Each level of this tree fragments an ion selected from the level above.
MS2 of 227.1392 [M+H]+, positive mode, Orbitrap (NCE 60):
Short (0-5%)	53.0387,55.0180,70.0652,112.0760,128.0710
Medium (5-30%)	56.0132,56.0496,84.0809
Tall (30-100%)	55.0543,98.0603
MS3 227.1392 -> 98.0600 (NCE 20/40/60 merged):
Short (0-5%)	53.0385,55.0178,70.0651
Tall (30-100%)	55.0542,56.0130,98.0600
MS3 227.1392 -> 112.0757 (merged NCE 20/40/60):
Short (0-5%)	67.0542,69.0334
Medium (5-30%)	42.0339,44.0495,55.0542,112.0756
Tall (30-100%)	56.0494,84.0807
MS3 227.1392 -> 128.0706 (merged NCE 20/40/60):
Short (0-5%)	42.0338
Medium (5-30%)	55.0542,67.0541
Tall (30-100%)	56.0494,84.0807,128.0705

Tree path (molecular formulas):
C11H19N2O3+ -(C6H11NO2)-> C5H8NO+
C11H19N2O3+ -(C5H9NO2)-> C6H10NO+
C11H19N2O3+ -(C5H9NO)-> C6H10NO2+
- Chemical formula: C11H18N2O3
- Candidate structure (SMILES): O=C(O)C1CCCN(C(=O)N2CCCC2)C1
